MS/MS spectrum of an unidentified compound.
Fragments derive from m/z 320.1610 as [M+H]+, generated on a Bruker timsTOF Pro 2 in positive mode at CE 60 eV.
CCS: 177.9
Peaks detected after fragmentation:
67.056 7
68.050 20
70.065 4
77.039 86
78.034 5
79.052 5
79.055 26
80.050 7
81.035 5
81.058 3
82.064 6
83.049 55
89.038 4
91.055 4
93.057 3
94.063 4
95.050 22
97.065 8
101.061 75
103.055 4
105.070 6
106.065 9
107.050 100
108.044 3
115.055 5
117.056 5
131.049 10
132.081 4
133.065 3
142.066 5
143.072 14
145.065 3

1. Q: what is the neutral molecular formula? C16H21N3O4
2. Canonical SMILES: OCc1ccc(OCc2cn(CC3(O)CCCOC3)nn2)cc1
3. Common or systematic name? 3-[(4-{[4-(hydroxymethyl)phenoxy]methyl}-1H-1,2,3-triazol-1-yl)methyl]oxan-3-ol
